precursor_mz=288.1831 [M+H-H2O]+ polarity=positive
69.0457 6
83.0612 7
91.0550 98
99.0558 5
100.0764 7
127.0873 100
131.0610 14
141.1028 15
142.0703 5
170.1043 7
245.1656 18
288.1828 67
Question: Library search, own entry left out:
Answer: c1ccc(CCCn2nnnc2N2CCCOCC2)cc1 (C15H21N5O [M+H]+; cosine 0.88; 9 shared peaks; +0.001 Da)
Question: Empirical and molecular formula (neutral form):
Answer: C15H23N5O2
Question: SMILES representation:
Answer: CN(C)c1nc(O)cc(C(=O)N2CCC3(CCCNC3)C2)n1
Question: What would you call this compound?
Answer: 6-{2,7-diazaspiro[4.5]decane-2-carbonyl}-2-(dimethylamino)pyrimidin-4-ol
Question: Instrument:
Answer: Bruker timsTOF Pro 2
Question: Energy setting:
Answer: 20/40/60 eV combined
